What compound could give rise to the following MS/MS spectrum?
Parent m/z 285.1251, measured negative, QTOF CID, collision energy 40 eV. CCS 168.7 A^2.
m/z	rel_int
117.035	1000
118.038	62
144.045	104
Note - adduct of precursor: [M-H]-. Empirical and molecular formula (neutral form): C16H18N2O3. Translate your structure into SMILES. CC(CO)(NC(=O)c1ocnc1-c1ccccc1)C1CC1. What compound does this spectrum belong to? N-(2-cyclopropyl-1-hydroxypropan-2-yl)-4-phenyl-1,3-oxazole-5-carboxamide.
